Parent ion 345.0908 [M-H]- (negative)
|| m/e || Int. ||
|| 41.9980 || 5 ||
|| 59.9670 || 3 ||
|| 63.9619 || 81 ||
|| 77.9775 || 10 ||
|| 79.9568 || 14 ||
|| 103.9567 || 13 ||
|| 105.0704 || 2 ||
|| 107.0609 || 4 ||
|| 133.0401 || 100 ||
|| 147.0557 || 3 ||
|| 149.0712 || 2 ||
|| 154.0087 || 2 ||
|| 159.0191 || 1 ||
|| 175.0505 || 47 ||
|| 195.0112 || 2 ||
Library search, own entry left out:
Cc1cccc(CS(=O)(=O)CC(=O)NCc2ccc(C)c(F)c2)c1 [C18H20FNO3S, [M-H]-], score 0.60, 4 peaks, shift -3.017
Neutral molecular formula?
C17H18N2O4S
Which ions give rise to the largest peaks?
175.0505 C9H7N2O2-, 133.0401 C7H5N2O-, 63.9619 O2S-
Structure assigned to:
N-[3-(acetylamino)phenyl]-2-(benzylsulfonyl)acetamide
Predicted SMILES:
CC(=O)Nc1cccc(NC(=O)CS(=O)(=O)Cc2ccccc2)c1
Instrument:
Orbitrap ID-X
Which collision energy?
NCE 60
